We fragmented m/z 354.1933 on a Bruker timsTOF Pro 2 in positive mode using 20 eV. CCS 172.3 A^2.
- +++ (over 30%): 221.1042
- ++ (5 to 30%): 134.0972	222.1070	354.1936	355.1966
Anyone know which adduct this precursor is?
[M+H]+
Top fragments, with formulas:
221.1042 C10H13N4O2+; 134.0972 C9H12N+
Anyone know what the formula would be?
C19H23N5O2
DBE:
11
Elucidated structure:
Cc1ccc(C(C)(C)OC(=O)CCc2c(C)nc3ncnn3c2C)cn1
